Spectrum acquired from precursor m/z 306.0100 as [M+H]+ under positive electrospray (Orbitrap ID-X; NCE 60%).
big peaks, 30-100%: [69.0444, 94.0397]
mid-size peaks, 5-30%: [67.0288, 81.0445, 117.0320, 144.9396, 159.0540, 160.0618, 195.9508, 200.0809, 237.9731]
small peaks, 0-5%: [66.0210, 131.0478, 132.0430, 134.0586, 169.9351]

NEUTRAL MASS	305.0025
PRECURSOR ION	C10H9BrN7+
FRAGMENTS	237.9731 C7H5BrN5+, 169.9351 C4HBrN3+, 160.0618 C7H6N5+, 159.0540 C7H5N5+, 69.0444 C3H5N2+, 67.0288 C3H3N2+
FORMULA	C10H8BrN7
RDBE	10
CLASS	Diazines / Pyrimidines and pyrimidine derivatives
GROUPS	pyrazole; pyrimidine; aryl bromide
NAME	Taminadenant
SMILES	n1c(-n2cccn2)nc(-n2cccn2)c(Br)c1N
